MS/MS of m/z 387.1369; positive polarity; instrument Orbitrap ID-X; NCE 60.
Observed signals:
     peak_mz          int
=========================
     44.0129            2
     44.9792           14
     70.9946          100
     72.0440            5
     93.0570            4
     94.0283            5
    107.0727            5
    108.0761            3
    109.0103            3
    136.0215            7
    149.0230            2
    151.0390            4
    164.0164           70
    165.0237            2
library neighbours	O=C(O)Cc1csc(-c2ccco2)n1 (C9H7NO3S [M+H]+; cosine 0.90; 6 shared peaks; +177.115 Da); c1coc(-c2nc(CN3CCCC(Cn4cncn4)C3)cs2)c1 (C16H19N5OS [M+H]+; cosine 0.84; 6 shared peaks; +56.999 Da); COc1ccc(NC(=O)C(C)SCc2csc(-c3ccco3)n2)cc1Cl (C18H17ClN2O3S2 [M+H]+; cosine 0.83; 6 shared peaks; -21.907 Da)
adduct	[M+H]+
formula	C20H22N2O4S
fragments	164.0164 C8H6NOS+; 136.0215 C7H6NS+; 72.0440 C3H6NO+
smiles	CCN(CC)C(=O)c1ccc(OCc2csc(-c3ccco3)n2)c(OC)c1
name	N,N-diethyl-4-{[2-(2-furyl)-1,3-thiazol-4-yl]methoxy}-3-methoxybenzamide
